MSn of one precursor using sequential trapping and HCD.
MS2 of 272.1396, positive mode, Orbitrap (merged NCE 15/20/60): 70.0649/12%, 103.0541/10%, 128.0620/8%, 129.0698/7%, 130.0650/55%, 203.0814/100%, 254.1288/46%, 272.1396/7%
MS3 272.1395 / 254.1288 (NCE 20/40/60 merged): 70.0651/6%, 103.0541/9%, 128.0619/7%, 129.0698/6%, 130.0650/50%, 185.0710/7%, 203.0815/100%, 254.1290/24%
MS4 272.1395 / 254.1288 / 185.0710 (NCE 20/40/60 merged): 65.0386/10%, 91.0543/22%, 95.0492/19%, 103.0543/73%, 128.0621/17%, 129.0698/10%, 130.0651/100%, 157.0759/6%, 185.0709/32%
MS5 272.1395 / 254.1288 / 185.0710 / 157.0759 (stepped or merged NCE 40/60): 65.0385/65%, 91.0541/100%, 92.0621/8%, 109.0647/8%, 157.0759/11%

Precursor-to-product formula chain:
C15H18N3O2+, minus H2O gives C15H16N3O+, minus C4H7N gives C11H9N2O+, minus CO gives C10H9N2+
1. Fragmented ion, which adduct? [M+H]+
2. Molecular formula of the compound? C15H17N3O2
3. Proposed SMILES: Cc1ccc(-c2cc(C(=O)NC3(CO)CC3)[nH]n2)cc1
